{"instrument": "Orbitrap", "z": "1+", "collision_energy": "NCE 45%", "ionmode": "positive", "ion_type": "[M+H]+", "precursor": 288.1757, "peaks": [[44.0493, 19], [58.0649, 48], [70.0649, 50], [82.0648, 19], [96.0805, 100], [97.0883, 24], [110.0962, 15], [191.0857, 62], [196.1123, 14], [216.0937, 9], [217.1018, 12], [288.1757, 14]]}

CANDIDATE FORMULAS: C18H22FNO (-0.4 ppm), C10H24ClF2N5 (-1.4 ppm), C21H21N (+3.6 ppm), C15H23F2NO2 (-4.4 ppm); 7 CHNOPSFCl formulas within 5 ppm
FORMULA: C21H21N
FRAGMENTS: 191.0857 C15H11+, 110.0962 C7H12N+, 97.0883 C6H11N+, 96.0805 C6H10N+, 82.0648 C5H8N+, 70.0649 C4H8N+, 58.0649 C3H8N+, 44.0493 C2H6N+
NAME: Cyproheptadine
SMILES: C1=Cc2ccccc2C(=C2CCN(C)CC2)c2ccccc21
